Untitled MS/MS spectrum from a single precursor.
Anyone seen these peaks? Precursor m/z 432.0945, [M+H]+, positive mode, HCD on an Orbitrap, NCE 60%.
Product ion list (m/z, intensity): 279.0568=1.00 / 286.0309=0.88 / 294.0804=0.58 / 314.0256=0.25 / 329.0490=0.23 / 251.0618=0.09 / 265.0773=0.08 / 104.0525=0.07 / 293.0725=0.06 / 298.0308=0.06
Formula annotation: C21H19ClFN3O2S. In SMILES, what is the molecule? COc1ccc(Nc2c(C(=O)N3CCSCC3)cnc3ccc(F)cc23)cc1Cl.
